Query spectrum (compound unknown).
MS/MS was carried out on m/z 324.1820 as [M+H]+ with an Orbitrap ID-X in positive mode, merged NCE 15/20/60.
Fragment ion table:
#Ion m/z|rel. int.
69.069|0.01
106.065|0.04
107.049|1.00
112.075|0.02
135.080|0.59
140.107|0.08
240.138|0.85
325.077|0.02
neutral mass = 323.1746
formula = C18H21N5O
rdbe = 11
groups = aniline nitrogen, benzene ring
smiles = CCOc1ccc(CNc2ccc(CNc3ncn[nH]3)cc2)cc1
